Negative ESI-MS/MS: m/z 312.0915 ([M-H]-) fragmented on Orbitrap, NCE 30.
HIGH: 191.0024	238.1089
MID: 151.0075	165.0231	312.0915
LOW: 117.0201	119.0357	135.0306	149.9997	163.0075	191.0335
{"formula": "C15H15N5OS", "smiles": "Cc1cccc(C)c1NC(=O)CSc1ncnc2nc[nH]c12"}
